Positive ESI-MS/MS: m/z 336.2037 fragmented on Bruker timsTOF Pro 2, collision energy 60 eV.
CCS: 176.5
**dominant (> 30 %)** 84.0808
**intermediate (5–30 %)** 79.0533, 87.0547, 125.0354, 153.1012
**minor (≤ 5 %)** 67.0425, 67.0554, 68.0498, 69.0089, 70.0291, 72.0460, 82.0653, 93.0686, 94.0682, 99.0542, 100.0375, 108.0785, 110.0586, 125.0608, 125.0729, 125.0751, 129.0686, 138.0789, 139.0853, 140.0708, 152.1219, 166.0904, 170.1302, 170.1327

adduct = [M+H]+
neutral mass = 335.1957
formula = C16H25N5O3
fragments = 153.1012 C8H13N2O+, 125.0354 C5H5N2O2+, 87.0547 C3H7N2O+, 84.0808 C5H10N+, 79.0533 C6H7+
smiles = CC(C)c1noc(CCC(=O)N2CCCC(N3CCNC3=O)C2)n1
name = 1-(1-{3-[3-(propan-2-yl)-1,2,4-oxadiazol-5-yl]propanoyl}piperidin-3-yl)imidazolidin-2-one
